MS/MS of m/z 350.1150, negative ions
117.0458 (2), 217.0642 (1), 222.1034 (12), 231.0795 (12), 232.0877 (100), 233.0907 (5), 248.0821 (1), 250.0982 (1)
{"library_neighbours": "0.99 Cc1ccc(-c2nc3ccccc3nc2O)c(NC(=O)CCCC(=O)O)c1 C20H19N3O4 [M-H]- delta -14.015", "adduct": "[M-H]-", "neutral_mass": "351.1219", "formula": "C19H17N3O4", "groups": "carboxylic acid; amide; benzene ring", "smiles": "Cc1ccc(-c2nc3ccccc3nc2O)c(NC(=O)CCC(=O)O)c1", "name": "3-{[2-(3-hydroxyquinoxalin-2-yl)-5-methylphenyl]carbamoyl}propanoic acid", "instrument": "Bruker timsTOF Pro 2", "collision_energy": "60 eV", "ccs": "185.6"}
